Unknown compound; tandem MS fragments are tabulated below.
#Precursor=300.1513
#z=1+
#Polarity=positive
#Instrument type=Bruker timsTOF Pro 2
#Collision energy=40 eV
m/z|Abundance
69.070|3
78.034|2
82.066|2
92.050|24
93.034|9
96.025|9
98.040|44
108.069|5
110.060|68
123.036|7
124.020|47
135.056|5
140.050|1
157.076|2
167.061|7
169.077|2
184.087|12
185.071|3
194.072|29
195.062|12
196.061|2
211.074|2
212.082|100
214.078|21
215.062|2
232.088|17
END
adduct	[M+H]+
formula	C17H18FN3O
smiles	O=C(Nc1cccc(NC2CCCC2)c1)c1ccncc1F
